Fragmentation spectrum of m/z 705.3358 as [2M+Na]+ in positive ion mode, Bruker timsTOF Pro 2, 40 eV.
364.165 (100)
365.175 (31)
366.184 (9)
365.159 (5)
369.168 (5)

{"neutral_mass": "341.1739", "formula": "C19H23N3O3"}
